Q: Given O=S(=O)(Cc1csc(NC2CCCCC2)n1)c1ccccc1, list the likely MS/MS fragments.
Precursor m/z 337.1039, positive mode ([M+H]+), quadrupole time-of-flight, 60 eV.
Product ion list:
70.9951 61
72.0027 15
83.0857 29
86.0061 28
103.0546 18
113.0172 100
114.0250 81
138.0481 16
Collision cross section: 180.4
